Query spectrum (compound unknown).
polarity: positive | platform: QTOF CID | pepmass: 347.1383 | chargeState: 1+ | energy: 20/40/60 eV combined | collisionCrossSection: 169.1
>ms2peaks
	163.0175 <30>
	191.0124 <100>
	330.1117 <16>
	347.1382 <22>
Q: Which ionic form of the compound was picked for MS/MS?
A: [M+H]+
Q: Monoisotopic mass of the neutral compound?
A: 346.1304
Q: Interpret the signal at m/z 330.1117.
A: C16H16F4NO2+
Q: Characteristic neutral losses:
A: H3N (ammonia) to 330.1117
Q: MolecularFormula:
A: C16H18F4N2O2
Q: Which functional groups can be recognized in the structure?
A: amide; benzene ring; trifluoromethyl; aryl fluoride
Q: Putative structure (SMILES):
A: NC(=O)CC1CCCN(C(=O)c2ccc(F)cc2C(F)(F)F)CC1
